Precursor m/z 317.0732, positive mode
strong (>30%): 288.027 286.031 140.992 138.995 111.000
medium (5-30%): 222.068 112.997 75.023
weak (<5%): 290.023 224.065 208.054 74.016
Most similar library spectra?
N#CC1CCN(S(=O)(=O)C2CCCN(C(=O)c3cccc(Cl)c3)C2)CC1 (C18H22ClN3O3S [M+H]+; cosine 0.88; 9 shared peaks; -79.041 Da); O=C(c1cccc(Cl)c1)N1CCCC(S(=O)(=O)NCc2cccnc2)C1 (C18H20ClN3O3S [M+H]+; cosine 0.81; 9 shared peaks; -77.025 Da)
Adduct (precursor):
[M+H]+
How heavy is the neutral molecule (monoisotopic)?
316.0648
Neutral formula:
C13H17ClN2O3S
How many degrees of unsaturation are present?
6
Translate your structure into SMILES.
c1ccc(Cl)cc1C(=O)N1CCCC1CS(=O)(=O)NC
MS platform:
Bruker timsTOF Pro 2
CE:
20/40/60 eV combined
CCS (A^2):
167.1
